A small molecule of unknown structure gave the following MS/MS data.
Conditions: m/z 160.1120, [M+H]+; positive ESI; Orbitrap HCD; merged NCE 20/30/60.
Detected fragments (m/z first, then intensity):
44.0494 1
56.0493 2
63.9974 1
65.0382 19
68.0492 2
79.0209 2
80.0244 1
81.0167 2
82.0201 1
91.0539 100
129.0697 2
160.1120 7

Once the [M+H]+ adduct is accounted for, M = 160.1120 - 1.0073 = 159.1047 Da.
There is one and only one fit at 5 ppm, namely C11H13N (error -0.5 ppm, RDBE 6).
Top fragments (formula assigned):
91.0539 C7H7+, loss of C4H7N; benzyl/tropylium
65.0382 C5H5+, loss of C6H9N
Interpreted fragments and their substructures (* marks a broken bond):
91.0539 *Cc1ccccc1
Matched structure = pargyline, C11H13N, C#CCN(C)Cc1ccccc1
